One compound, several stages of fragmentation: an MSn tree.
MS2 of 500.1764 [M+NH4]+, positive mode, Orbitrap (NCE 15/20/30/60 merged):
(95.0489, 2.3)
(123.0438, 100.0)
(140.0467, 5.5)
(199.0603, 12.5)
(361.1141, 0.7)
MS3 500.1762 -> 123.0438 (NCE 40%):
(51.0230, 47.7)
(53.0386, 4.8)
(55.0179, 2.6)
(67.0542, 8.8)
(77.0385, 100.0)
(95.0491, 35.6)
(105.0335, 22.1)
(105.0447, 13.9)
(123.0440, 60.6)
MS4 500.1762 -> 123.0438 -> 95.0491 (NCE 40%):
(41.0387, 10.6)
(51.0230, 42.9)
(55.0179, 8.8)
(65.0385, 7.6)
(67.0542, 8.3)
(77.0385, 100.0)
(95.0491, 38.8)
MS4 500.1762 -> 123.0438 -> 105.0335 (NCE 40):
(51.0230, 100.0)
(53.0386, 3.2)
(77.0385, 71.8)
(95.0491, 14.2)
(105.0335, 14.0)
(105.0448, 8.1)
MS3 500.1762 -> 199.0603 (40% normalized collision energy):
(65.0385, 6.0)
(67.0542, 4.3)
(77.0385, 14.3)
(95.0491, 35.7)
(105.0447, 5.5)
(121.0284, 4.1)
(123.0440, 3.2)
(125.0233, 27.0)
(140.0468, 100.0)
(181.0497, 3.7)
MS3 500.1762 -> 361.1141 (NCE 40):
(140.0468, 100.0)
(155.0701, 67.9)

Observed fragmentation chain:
C22H30NO12+ -(C15H23NO10)-> C7H7O2+ -(CO)-> C6H7O+
C22H30NO12+ -(C15H23NO10)-> C7H7O2+ -(H2O)-> C7H5O+
C22H30NO12+ -(C13H19NO7)-> C9H11O5+
1. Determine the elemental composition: C22H26O12
2. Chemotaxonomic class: Hydrolyzable tannins
3. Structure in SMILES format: COc1cc(C(=O)OCc2ccc(OC3OC(CO)C(O)C(O)C3O)c(O)c2)cc(OC)c1O
